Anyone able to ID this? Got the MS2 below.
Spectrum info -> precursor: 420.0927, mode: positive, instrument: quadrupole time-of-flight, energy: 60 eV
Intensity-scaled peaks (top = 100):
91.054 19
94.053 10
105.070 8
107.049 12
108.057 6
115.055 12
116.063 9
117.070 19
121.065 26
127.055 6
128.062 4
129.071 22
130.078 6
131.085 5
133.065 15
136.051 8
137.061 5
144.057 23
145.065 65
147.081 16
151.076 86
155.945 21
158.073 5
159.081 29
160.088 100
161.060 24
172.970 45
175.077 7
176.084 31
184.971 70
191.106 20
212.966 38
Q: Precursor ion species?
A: [M+H]+
Q: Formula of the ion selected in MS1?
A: C19H23BrN3O3+
Q: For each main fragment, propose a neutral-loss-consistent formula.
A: 184.971 C6H6BrN2+; 172.970 C5H6BrN2+; 160.088 C9H10N3+; 151.076 C9H11O2+; 145.065 C10H9O+
Q: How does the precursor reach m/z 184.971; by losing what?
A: C13H17NO3
Q: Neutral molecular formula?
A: C19H22BrN3O3
Q: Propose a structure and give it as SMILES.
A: COc1ccc(C2CCCN2CC(=O)Nc2ccc(Br)cn2)cc1OC
Q: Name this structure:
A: N-(5-bromopyridin-2-yl)-2-[2-(3,4-dimethoxyphenyl)pyrrolidin-1-yl]acetamide
